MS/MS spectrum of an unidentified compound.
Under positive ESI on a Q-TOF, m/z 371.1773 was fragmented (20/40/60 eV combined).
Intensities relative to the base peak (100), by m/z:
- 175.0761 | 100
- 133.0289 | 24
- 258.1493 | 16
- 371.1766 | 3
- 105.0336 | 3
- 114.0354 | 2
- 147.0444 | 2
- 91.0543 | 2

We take [M+H]+, so the intact neutral weighs 371.1773 - 1.0073 = 370.1700 Da.
Formula: C21H23FN2O3, +2.0 ppm, RDBE 11 (one of 75 candidates at 10 ppm).
Interpreting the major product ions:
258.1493 C16H20NO2+, loss of C5H4FNO
133.0289 C8H5O2+, loss of C13H19FN2O
Structural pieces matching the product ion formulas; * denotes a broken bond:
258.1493 *C1CCN(C(=O)c2cccc3c2OCC3(C)C)CC1
The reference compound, CC1(C)COc2c(C(=O)N3CCC(Oc4ncccc4F)CC3)cccc21, has the formula C21H23FN2O3.
